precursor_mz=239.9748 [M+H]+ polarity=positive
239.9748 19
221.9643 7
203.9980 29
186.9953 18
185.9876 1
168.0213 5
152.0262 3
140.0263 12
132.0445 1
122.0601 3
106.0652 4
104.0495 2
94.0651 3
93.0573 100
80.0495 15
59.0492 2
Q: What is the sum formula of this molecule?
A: C8H8Cl3NO
Q: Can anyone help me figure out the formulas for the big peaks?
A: 203.9980 C8H8Cl2NO+, 186.9953 C8H7Cl2N+, 140.0263 C7H7ClN+, 93.0573 C6H7N+, 80.0495 C5H6N+
Q: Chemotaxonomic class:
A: Pyridines and derivatives
Q: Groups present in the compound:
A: alcohol; pyridine
Q: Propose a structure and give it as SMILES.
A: OC(Cc1ccncc1)C(Cl)(Cl)Cl
Q: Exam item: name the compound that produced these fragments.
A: PETCM
Q: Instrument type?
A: Orbitrap ID-X
Q: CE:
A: NCE 45
